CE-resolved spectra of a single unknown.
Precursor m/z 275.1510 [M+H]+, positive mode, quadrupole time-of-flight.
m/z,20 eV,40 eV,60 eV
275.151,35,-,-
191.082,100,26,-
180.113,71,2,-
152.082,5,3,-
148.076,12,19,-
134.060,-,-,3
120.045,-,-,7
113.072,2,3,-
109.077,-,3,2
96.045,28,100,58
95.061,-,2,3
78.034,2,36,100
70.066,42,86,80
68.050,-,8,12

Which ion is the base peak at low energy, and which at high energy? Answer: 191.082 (C10H11N2O2+) and 78.034 (C5H4N+), respectively.
fragments	191.082 C10H11N2O2+; 180.113 C9H14N3O+; 148.076 C9H10NO+; 96.045 C5H6NO+; 78.034 C5H4N+; 70.066 C4H8N+; 68.050 C4H6N+
formula	C14H18N4O2
smiles	CC(C#N)CNC(=O)N1CCC(Oc2ccccn2)C1
name	N-(2-cyano-2-methylethyl)-3-(pyridin-2-yloxy)pyrrolidine-1-carboxamide
